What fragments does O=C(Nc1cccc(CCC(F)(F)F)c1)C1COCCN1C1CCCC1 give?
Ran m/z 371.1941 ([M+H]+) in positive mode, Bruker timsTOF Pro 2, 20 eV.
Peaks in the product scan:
154.123   1000 | 371.195   903 | 86.061   66 | 303.132   42
CCS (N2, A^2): 178.2
